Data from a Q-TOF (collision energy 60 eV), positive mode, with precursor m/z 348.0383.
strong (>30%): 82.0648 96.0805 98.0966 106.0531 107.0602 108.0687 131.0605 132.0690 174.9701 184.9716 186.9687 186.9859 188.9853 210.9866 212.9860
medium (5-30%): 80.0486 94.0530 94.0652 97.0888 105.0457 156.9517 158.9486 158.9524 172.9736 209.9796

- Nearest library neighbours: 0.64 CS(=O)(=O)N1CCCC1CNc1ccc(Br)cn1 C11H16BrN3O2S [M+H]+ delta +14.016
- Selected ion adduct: [M+H]+
- Anyone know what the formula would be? C12H18BrN3O2S
- Elemental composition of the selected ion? C12H19BrN3O2S+
- Major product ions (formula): 210.9866 C8H8BrN2+, 186.9859 C6H8BrN2+, 184.9716 C6H6BrN2+, 108.0687 C6H8N2+, 107.0602 C6H7N2+, 98.0966 C6H12N+, 96.0805 C6H10N+, 82.0648 C5H8N+
- Which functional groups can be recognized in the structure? sulfonamide, pyridine, piperidine, aryl bromide
- Inferred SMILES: CS(=O)(=O)N1CCC(CNc2cncc(Br)c2)CC1
